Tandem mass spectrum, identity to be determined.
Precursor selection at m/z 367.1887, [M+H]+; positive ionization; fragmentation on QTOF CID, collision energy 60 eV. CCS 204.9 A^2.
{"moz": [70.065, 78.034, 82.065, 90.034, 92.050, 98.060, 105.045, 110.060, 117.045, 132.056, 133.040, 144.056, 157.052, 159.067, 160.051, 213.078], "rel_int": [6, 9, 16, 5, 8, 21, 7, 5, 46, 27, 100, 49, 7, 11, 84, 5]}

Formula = C19H22N6O2
Smiles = O=C(N1CCCC1)N1CCC(c2nc(-c3ccn4cncc4c3)no2)CC1
